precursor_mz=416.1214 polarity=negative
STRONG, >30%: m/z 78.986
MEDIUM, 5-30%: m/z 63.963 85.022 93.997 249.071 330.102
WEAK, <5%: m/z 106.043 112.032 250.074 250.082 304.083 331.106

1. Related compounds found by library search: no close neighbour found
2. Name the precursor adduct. [M+HCOO]-
3. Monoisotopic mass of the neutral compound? 371.1228
4. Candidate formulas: C11H22ClF4N3O4 (-0.8 ppm), C15H19F2N5O2S (+1.2 ppm), C15H28ClFNO2PS (-5.1 ppm), C13H23ClFN3O6 (-7.4 ppm), C10H17F4N9S (-8.6 ppm); 99 CHNOPSFCl formulas within 10 ppm
5. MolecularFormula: C15H19F2N5O2S
6. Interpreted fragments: 93.997 CH4NO2S-, 78.986 CH3O2S-, 63.963 O2S-
7. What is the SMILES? CS(=O)(=O)N1CCc2c(cccc2NCc2ncnn2CC(F)F)C1
8. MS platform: Bruker timsTOF Pro 2
9. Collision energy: 40 eV
10. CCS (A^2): 188.7
